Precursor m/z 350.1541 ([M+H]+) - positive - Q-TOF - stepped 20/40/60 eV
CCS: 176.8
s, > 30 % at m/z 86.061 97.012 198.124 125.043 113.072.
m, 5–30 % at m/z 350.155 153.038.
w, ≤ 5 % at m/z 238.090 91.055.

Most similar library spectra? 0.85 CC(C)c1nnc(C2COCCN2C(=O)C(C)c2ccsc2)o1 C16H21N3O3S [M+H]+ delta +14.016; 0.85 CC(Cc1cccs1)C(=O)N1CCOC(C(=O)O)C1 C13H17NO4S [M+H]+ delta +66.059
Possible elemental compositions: C17H23N3O3S (+2.3 ppm), C15H28NO4PS (-2.4 ppm), C12H21F2N7OS (-8.1 ppm); 60 CHNOPSFCl formulas within 10 ppm
Composition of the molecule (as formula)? C17H23N3O3S
Seeing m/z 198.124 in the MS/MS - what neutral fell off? C8H8OS
SMILES: CC(Cc1cccs1)C(=O)N1CCOCC1c1nnc(C(C)C)o1
